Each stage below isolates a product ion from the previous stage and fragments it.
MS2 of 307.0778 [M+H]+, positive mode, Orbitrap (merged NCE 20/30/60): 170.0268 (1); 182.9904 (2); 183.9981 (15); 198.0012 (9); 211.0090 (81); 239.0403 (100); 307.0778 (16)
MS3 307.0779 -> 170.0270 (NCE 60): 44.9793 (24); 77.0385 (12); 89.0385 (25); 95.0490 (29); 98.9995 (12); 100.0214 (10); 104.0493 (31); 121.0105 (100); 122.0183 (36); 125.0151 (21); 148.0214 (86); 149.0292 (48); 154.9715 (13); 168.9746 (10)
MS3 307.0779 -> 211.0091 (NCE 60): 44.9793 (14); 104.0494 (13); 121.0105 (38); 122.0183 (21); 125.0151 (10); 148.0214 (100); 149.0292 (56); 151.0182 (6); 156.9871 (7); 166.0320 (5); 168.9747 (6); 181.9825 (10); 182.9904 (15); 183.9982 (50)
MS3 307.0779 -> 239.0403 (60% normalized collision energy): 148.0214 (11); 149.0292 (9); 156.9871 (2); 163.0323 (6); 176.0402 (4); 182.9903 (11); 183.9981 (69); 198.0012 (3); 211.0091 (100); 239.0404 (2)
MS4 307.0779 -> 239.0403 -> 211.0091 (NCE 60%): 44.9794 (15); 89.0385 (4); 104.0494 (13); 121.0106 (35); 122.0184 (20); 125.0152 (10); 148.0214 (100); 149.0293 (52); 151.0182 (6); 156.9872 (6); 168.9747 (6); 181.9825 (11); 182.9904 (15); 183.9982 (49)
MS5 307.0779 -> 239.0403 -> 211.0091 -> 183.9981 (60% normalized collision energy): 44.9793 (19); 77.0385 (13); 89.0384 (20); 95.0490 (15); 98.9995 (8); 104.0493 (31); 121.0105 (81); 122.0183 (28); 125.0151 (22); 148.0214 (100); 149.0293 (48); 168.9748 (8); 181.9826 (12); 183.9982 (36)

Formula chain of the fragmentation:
C14H16ClN4S+ -(C5H8N2)-> C9H8ClN2S+
C14H16ClN4S+ -(C3H4N2)-> C11H12ClN2S+ -(C2H4)-> C9H8ClN2S+ -(CHN)-> C8H7ClNS+
Q: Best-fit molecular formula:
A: C14H15ClN4S
Q: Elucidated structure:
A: Cc1cc(Cl)cc2sc(NCCCn3ccnc3)nc12
